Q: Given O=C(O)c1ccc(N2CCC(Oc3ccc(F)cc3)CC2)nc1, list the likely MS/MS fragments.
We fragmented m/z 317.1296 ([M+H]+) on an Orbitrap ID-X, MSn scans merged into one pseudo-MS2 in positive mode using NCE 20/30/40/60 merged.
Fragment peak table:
{"mz_array": [51.0229,66.0338,78.0338,104.0494,105.0447,106.0287,112.0393,123.0552,131.0603,132.0681,133.0396,133.0760,140.0342,151.0502,165.0659,177.0659,205.0972,317.1299],
 "intensity_array": [17,3,22,3,3,4,4,4,12,2,9,3,28,100,3,68,72,7],
 "label": ["C4H3+","","C5H4N+","C7H6N+","C6H5N2+","C6H4NO+","","C6H7N2O+","C8H7N2+","C8H8N2+","C7H5N2O+","C8H9N2+","","C7H7N2O2+","C8H9N2O2+","C9H9N2O2+","C11H13N2O2+","C17H18FN2O3+"]}
